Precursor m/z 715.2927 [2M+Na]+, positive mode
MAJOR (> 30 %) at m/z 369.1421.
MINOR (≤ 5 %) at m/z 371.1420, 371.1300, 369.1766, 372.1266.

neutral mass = 346.1515
formula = C19H23FN2OS
instrument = Bruker timsTOF Pro 2
collision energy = 20 eV
ccs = 264.1
